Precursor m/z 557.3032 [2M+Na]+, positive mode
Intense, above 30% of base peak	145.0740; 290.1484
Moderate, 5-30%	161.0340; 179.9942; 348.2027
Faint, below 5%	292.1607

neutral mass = 267.1583
formula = C13H21N3O3
rdbe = 5
smiles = CCC1(C)CN(C(=O)NCc2ncoc2C)CCO1
instrument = Bruker timsTOF Pro 2
collision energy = 60 eV
ccs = 229.1
